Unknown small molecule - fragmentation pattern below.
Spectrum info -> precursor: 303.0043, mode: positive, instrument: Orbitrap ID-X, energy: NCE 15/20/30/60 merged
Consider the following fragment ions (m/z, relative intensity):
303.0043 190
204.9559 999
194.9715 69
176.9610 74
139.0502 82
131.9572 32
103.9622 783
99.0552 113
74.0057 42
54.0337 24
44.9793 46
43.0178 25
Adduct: [M+H]+
Neutral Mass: 301.9966
Precursor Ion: C9H11N4O2S3+
Fragments: 204.9559 C5H5N2OS3+, 139.0502 C6H7N2O2+, 99.0552 C4H7N2O+
Formula: C9H10N4O2S3
Rdbe: 7
Groups: amide, thioether
Smiles: CSc1nsc(SCC(=O)Nc2cc(C)on2)n1
